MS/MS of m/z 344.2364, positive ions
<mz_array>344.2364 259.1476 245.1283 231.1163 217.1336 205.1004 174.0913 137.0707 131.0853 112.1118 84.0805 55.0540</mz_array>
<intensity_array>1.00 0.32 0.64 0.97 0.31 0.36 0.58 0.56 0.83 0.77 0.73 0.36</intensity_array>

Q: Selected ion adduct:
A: [M+H]+
Q: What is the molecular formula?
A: C17H33N3O2S
Q: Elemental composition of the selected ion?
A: C17H34N3O2S+
Q: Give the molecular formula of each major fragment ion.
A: 231.1163 C10H19N2O2S+; 112.1118 C7H14N+; 84.0805 C5H10N+
Q: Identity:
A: 1'-[(3,5-dimethylpiperidin-1-yl)sulfonyl]-1,4'-bipiperidine
Q: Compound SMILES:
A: CC1CC(C)CN(S(=O)(=O)N2CCC(N3CCCCC3)CC2)C1
Q: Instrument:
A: Orbitrap ID-X
Q: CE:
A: stepped or merged NCE 20/45/60
